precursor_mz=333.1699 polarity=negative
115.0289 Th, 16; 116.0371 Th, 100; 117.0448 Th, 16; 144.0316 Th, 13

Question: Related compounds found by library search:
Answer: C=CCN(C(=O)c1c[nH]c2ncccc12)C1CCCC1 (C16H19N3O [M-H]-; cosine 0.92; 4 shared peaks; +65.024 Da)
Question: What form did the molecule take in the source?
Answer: [M-H]-
Question: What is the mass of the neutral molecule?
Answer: 334.1794
Question: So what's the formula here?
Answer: C20H22N4O
Question: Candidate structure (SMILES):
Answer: O=C(NC(CN1CCCC1)c1ccccc1)c1c[nH]c2ncccc12
Question: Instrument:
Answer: Bruker timsTOF Pro 2
Question: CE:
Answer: 60 eV
Question: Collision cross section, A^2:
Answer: 194.9
